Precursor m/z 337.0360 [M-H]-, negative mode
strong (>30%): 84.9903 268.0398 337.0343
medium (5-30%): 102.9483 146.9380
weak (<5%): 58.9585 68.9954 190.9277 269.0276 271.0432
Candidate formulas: C16H10ClF3N2O (-0.3 ppm), C9H12FN4O7P (+1.5 ppm), C10H14N2O9S (+3.8 ppm), C13H11ClN4O5 (+4.4 ppm); 62 CHNOPSFCl formulas within 5 ppm
Molecular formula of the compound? C16H10ClF3N2O
Fragment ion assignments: 84.9903 CF3O-
Annotated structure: c1(OC(F)(F)F)ccc(Nc2ccc3cccc(Cl)c3n2)cc1
Which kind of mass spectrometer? Orbitrap ID-X
CE: stepped or merged NCE 20/45/60
